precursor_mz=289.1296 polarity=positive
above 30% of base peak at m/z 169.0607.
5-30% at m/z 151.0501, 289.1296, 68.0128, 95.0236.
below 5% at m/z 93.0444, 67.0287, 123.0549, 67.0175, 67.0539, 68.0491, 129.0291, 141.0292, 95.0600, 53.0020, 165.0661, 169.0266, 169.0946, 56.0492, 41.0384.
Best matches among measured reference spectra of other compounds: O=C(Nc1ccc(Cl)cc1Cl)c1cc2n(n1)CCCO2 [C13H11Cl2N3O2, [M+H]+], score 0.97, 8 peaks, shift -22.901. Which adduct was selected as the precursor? [M+H]+. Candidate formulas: C14H16N4O3 (+0.3 ppm), C9H19F3N4OS (-2.9 ppm), C8H17N8O2P (+3.9 ppm); 15 CHNOPSFCl formulas within 5 ppm. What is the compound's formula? C14H16N4O3. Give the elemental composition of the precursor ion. C14H17N4O3+. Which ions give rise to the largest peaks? 151.0501 C7H7N2O2+, 95.0236 C4H3N2O+, 93.0444 C5H5N2+. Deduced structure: COc1ncccc1N(C)C(=O)c1cc2n(n1)CCCO2. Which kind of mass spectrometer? Orbitrap ID-X. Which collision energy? stepped or merged NCE 20/30/60.
